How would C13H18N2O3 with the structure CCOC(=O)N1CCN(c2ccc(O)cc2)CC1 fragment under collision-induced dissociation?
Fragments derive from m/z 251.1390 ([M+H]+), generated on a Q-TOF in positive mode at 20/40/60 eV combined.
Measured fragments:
large (above 30% of base peak): 251.140 [C13H19N2O3+], 136.076 [C8H10NO+], 205.098 [C11H13N2O2+], 179.118 [C10H15N2O+]. medium (5-30%): 134.060 [C8H8NO+], 135.068 [C8H9NO+], 180.066, 94.042 [C6H6O+].
